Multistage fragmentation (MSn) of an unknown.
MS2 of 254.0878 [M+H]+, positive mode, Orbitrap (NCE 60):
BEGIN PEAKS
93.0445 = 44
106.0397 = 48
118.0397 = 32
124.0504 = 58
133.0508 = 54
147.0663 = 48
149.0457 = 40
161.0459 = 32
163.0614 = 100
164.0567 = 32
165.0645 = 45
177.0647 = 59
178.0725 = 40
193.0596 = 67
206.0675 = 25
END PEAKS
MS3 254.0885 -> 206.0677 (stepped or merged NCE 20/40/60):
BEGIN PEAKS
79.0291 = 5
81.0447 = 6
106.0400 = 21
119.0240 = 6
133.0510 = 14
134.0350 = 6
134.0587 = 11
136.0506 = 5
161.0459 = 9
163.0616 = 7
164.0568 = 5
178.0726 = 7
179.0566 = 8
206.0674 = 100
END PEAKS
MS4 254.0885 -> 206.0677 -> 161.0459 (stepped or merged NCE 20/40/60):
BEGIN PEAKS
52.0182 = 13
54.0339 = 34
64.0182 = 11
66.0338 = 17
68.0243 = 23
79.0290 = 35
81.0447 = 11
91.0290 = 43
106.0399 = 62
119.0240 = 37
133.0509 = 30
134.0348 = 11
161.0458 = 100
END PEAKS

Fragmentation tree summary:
C9H12N5O4+ -(CH4O2)-> C8H8N5O2+ -(CH3NO)-> C7H5N4O+
So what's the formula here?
C9H11N5O4
Top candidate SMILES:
c1(N)nc(=O)c2nc(C(O)C(O)CO)cnc2[nH]1
Compound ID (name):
neopterin
